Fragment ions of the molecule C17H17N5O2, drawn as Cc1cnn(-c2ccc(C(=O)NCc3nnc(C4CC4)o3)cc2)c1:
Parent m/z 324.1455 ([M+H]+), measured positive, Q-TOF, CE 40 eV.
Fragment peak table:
117.0451[3%], 128.0623[4%], 130.0656[10%], 142.0530[6%] C9H6N2+, 156.0683[3%] C10H8N2+, 157.0762[28%] C10H9N2+, 185.0714[100%] C11H9N2O+
CCS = 186.2
